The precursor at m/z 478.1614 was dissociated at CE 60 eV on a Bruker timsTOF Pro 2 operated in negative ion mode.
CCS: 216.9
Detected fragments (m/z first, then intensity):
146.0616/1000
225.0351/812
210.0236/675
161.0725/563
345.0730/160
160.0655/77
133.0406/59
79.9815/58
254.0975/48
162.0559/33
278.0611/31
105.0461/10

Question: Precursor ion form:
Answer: [M-H]-
Question: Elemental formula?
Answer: C26H26FN3O3S
Question: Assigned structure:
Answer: O=C1CCc2cc(S(=O)(=O)NC3CN(Cc4ccccc4)CC3c3ccc(F)cc3)ccc2N1
Question: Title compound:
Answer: rac-N-[(3R,4S)-1-benzyl-4-(4-fluorophenyl)pyrrolidin-3-yl]-2-oxo-1,2,3,4-tetrahydroquinoline-6-sulfonamide
